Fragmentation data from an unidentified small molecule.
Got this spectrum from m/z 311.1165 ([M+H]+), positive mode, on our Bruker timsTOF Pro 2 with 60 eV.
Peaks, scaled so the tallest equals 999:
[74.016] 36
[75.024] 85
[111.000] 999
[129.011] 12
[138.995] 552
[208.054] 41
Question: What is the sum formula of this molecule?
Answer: C15H19ClN2O3
Question: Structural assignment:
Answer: O=C(O)CCN1CCCN(C(=O)c2cccc(Cl)c2)CC1
Question: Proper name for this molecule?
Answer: 3-[4-(3-chlorobenzoyl)-1,4-diazepan-1-yl]propanoic acid
